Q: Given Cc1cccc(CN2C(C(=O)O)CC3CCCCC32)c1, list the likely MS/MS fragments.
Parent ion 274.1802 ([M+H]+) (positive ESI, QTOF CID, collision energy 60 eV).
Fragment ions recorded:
strong (>30%): 105.0703 103.0548 79.0549 77.0393
CCS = 164.0
